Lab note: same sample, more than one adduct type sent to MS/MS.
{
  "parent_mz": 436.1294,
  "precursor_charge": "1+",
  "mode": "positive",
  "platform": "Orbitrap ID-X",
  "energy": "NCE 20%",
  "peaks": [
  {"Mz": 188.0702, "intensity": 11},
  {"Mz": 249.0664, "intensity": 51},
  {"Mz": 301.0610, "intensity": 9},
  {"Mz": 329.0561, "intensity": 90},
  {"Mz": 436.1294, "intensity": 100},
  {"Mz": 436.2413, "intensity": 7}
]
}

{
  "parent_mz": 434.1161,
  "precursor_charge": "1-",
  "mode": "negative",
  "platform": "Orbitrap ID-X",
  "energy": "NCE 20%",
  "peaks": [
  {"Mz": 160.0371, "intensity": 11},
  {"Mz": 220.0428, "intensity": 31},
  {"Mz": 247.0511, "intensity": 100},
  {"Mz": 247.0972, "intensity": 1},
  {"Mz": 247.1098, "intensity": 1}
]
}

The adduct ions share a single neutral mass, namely 435.1221 from 436.1294 as [M+H]+; 435.1234 from 434.1161 as [M-H]-.
Formula: C21H20F3N3O2S
Fragments: from the [M-H]- precursor, 220.0428 C11H10NO2S-
Smiles: CCN1C(=O)C(CC(=O)Nc2cccc(C)c2)SC1=Nc1cccc(C(F)(F)F)c1
